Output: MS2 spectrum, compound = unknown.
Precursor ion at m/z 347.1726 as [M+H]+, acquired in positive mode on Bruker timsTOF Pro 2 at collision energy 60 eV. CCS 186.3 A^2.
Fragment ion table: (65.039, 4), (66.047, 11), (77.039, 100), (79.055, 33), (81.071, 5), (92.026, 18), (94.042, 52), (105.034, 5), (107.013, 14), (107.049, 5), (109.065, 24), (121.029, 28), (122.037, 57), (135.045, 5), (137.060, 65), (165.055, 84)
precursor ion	C17H23N4O4+
fragments	165.055 C9H9O3+; 137.060 C8H9O2+; 122.037 C5H4N3O+; 121.029 C7H5O2+; 109.065 C7H9O+; 94.042 C4H4N3+; 79.055 C6H7+; 77.039 C6H5+
diagnostic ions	105.034 = benzoyl, 77.039 = phenyl
formula	C17H22N4O4
rdbe	9
groups	amide, methoxy, benzene ring
smiles	COc1ccc(C(=O)N(C)CC2OCCC2c2ncn[nH]2)cc1OC
